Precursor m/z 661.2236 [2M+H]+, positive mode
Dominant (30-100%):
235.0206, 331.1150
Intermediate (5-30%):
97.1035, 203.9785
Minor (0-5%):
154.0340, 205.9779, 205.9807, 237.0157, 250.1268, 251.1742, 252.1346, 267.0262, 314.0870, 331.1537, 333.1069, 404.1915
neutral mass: 330.1072
formula: C14H22N2O3S2
fragments: 314.0870 C14H20NO3S2+; 250.1268 C14H20NOS+; 235.0206 C7H11N2O3S2+; 203.9785 C6H6NO3S2+
name: N-(cyclohexylmethyl)-N,3-dimethyl-5-sulfamoylthiophene-2-carboxamide
smiles: Cc1cc(S(N)(=O)=O)sc1C(=O)N(C)CC1CCCCC1
instrument: Bruker timsTOF Pro 2
collision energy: 60 eV
ccs: 249.8
